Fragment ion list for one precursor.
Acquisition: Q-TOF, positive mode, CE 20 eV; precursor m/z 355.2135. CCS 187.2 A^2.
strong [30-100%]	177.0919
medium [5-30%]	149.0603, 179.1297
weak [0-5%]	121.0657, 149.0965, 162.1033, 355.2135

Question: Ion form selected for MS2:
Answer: [M+H]+
Question: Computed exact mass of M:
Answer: 354.2056
Question: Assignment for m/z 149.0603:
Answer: C9H9O2+
Question: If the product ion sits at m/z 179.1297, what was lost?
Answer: C11H12O2
Question: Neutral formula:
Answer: C20H26N4O2
Question: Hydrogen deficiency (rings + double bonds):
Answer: 10
Question: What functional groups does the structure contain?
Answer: methoxy, secondary amine, benzene ring, piperidine, pyrimidine
Question: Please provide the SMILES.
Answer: COc1ccc2c(c1)C(NC1CCN(c3ncccn3)CC1)CCCO2
Question: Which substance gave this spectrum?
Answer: N-(7-methoxy-2,3,4,5-tetrahydro-1-benzoxepin-5-yl)-1-(pyrimidin-2-yl)piperidin-4-amine
